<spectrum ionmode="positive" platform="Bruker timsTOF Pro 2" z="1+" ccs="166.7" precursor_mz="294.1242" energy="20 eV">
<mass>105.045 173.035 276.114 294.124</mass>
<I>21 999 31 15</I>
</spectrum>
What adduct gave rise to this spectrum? [M+H]+. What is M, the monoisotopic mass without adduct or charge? 293.1164. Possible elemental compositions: C10H20F4NO2P (+0.5 ppm), C9H17ClFN7O (+0.7 ppm), C17H15N3O2 (+1.7 ppm), C9H16F5N3O2 (+2.2 ppm), C16H20ClNO2 (-4.5 ppm); 27 CHNOPSFCl formulas within 10 ppm. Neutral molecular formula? C17H15N3O2. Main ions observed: 276.114 C17H14N3O+, 173.035 C9H5N2O2+. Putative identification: N-(2,5-dimethylphenyl)-4-oxo-4H-pyrido[1,2-a]pyrimidine-3-carboxamide. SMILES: Cc1ccc(C)c(NC(=O)c2cnc3ccccn3c2=O)c1.
